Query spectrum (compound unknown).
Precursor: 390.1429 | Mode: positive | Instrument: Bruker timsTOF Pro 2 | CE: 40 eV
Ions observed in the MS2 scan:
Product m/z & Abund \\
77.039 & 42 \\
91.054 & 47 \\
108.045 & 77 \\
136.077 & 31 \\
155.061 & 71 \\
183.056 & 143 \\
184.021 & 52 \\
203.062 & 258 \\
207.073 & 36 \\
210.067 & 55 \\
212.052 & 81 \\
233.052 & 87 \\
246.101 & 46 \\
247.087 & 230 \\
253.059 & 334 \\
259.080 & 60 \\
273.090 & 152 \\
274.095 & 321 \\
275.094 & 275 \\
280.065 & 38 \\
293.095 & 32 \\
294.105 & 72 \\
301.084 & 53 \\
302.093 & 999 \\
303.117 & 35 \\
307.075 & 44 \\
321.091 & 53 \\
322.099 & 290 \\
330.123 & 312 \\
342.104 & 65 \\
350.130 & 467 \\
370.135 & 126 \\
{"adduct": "[M+H]+", "formula": "C20H18F3N3O2", "smiles": "c1cccc(C)c1-n1ncc(C(=O)Nc2ccc(OCC)cc2)c1C(F)(F)F"}
